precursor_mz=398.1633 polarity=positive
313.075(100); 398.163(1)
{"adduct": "[M+H]+", "formula": "C20H23N5O2S", "smiles": "COc1ccccc1-n1ncc2c(C)nnc(SCC(=O)N3CCCCC3)c21", "instrument": "Orbitrap ID-X", "collision_energy": "NCE 15%"}
